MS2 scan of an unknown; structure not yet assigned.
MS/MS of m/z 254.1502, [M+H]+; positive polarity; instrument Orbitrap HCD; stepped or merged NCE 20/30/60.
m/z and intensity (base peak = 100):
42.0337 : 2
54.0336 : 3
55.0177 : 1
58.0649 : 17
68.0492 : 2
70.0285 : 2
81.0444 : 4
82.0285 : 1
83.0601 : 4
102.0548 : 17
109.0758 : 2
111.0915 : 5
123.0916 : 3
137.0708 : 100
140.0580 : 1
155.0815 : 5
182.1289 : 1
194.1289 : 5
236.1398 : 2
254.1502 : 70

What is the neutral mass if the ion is [M+H]+? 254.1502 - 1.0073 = 253.1429 Da.
How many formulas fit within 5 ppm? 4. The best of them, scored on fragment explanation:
C12H19N3O3 +1.1 ppm, 100%
C10H21F2N3S +2.0 ppm, 19%
C9H20FN3O4 -3.4 ppm, 21%
C7H20ClN7O +4.5 ppm, 14%
Note: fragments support C12H19N3O3 best. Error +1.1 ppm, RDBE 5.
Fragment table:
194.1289 C10H16N3O+, loss of acetic acid (C2H4O2)
137.0708 C7H9N2O+, loss of C5H11NO2
111.0915 C6H11N2+, loss of C6H9NO3
102.0548 C4H8NO2+, loss of C8H12N2O
83.0601 C4H7N2+, loss of C8H13NO3
81.0444 C4H5N2+, loss of C8H15NO3
58.0649 C3H8N+, loss of C9H12N2O3
Fragmentation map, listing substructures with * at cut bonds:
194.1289 *CN(CC)C(=O)c1cc(CC)nn1C
137.0708 *C(=O)c1cc(CC)nn1C
111.0915 *c1cc(CC)nn1C
102.0548 *CN(*)CCC(=O)O
Record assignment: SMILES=CCc1cc(C(=O)N(CC)CCC(=O)O)n(C)n1; formula=C12H19N3O3
